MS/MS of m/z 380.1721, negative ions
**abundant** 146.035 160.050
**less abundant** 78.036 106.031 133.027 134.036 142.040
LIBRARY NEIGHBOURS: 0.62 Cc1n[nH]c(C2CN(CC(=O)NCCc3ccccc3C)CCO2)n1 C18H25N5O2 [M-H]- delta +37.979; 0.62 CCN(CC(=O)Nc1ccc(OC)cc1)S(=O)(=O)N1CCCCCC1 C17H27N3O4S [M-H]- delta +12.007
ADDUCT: [M-H]-
CANDIDATE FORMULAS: C20H23N5O3 (-1.9 ppm), C16H31NO7S (-7.2 ppm), C12H27F4N5O2S (-7.3 ppm); 60 CHNOPSFCl formulas within 10 ppm
FORMULA: C20H23N5O3
PRECURSOR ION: C20H22N5O3-
RDBE: 12
SMILES: CC(NC(=O)c1cccn2nnnc12)C(OC1CCOCC1)c1ccccc1
INSTRUMENT: Bruker timsTOF Pro 2
COLLISION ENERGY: 60 eV
CCS: 196.1
